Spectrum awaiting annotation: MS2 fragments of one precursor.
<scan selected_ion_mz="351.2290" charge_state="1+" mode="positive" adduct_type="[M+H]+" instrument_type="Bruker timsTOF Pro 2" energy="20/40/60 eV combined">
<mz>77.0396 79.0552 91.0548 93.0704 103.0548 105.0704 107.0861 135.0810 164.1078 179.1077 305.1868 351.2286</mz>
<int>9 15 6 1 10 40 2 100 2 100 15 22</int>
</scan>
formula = C19H30N2O4
smiles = CCOCc1cc(CN2CCCC(O)(CC(=O)NC)C2)ccc1OC
